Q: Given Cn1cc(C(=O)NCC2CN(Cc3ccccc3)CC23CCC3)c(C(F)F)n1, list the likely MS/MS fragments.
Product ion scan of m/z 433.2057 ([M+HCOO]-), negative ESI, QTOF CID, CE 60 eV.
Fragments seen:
Tall [above 30% of base peak] at m/z 91.030 [C5H3N2-]	131.043 [C5H5F2N2-].
Medium [5-30%] at m/z 111.036 [C5H4FN2-].
